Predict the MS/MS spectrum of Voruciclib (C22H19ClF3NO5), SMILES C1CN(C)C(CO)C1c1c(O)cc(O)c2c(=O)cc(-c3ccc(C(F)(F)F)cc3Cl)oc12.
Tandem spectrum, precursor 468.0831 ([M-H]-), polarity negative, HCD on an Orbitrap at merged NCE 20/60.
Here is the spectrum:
strong (>30%): 468.081 [C22H18ClF3NO5-]
medium (5-30%): 381.013
weak (<5%): 65.003 178.087 178.988 [C7H3ClF3-] 244.998 246.076 246.977 345.037
